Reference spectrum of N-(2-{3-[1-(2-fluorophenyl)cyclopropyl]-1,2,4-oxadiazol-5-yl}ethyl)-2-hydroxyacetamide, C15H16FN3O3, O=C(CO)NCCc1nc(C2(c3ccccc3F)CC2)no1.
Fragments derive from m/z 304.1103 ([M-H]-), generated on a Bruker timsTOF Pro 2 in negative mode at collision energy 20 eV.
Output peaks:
<pre>
74.0248/7 C2H4NO2-
86.0247/5 C3H4NO2-
217.0787/100 C12H10FN2O-
</pre>
Ion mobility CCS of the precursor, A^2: 187.0
